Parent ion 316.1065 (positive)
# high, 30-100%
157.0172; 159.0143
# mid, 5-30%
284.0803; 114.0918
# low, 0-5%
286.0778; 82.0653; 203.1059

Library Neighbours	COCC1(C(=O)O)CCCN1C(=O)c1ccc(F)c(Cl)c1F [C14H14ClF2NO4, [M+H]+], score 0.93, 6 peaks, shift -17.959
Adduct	[M+H]+
Formula	C13H18ClN3O4
Neutral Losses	CH4O (methanol) to 284.0803
Smiles	COCC1(C(=O)O)CCCN1C(=O)c1nn(C)c(C)c1Cl
Name	1-(4-chloro-1,5-dimethyl-1H-pyrazole-3-carbonyl)-2-(methoxymethyl)pyrrolidine-2-carboxylic acid
Instrument	Bruker timsTOF Pro 2
Collision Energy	40 eV
Ccs	168.0
